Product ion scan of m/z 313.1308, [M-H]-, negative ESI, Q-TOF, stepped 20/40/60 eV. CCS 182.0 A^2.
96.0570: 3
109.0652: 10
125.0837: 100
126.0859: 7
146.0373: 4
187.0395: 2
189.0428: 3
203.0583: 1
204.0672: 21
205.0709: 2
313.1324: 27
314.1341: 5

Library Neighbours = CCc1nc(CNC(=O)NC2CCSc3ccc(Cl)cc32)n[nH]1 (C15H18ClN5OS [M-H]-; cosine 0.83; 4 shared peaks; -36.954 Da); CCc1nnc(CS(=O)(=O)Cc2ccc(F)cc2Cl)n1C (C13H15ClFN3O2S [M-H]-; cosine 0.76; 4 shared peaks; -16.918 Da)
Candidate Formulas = C16H18N4O3 (+0.6 ppm), C14H20F2N4S (+1.3 ppm), C10H24Cl2N6O (-2.5 ppm), C10H19N8O2P (+3.9 ppm), C15H22O7 (+4.8 ppm); 41 CHNOPSFCl formulas within 10 ppm
Formula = C16H18N4O3
Smiles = CCc1nc(CNC(=O)Cc2coc3cc(OC)ccc23)n[nH]1
